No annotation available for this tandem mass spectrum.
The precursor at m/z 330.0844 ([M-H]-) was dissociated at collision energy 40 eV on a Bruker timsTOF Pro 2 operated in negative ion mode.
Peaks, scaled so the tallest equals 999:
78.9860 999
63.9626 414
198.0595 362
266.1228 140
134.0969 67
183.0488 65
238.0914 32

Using [M-H]-, the arithmetic 330.0844 + 1.0073 gives 331.0917 Da for M.
We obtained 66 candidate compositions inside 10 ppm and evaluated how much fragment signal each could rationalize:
C12H15F2N5O2S +0.7 ppm, 100%
C14H21NO4S2 +1.4 ppm, 100%
C8H22N5O3PS2 +4.6 ppm, 100%
Equal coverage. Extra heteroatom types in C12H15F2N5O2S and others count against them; C14H21NO4S2 stands (+1.4 ppm, RDBE 5).
Key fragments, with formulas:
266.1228 C14H20NO2S-, loss of sulfur dioxide (O2S)
238.0914 C12H16NO2S-, loss of C2H4O2S
198.0595 C9H12NO2S-, loss of C5H8O2S
183.0488 C9H11O2S-, loss of C5H9NO2S
78.9860 CH3O2S-, loss of C13H17NO2S
63.9626 O2S-, loss of C14H20NO2S
Conclusion: N-(3-methyl-1,1-dioxo-1lambda6-thiolan-3-yl)-4-propylbenzene-1-sulfonamide, C14H21NO4S2, CCCc1ccc(S(=O)(=O)NC2(C)CCS(=O)(=O)C2)cc1.
WARNING: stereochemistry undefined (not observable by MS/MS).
